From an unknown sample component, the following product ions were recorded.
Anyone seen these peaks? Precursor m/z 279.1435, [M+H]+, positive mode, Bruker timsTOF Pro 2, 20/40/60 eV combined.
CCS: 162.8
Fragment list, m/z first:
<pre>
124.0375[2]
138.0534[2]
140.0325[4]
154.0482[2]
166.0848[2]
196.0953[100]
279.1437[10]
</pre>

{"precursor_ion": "C11H18F3N4O+", "fragments": "196.0953 C8H13F3NO+, 140.0325 C4H5F3NO+", "formula": "C11H17F3N4O", "smiles": "Cn1cnnc1CN1CC(C(F)(F)F)OC(C)(C)C1"}
